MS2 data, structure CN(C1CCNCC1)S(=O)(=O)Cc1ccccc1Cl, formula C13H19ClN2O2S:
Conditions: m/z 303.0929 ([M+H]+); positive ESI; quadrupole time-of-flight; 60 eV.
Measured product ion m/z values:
(84.082 23), (89.039 238), (90.047 93), (99.000 123), (125.016 1000)
